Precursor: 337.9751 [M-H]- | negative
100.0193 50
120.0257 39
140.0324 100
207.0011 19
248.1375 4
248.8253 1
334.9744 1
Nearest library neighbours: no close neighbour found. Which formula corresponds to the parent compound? C10H9BrF3N3O2. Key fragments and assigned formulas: 140.0324 C4H5F3NO-. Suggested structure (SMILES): O=C(Nc1ccncc1Br)N1CC(O)(C(F)(F)F)C1. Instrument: Bruker timsTOF Pro 2. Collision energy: stepped 20/40/60 eV. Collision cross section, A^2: 176.2.
